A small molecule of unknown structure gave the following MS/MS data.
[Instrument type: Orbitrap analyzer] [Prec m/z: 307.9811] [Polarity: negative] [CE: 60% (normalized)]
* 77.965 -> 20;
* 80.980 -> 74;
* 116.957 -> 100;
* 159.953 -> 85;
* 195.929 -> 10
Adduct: [M-H]-
Formula: C10H12ClNO4S2
Smiles: O=C(O)C1(NS(=O)(=O)c2ccc(Cl)s2)CCCC1
Name: 1-(5-chlorothiophene-2-sulfonamido)cyclopentane-1-carboxylic acid
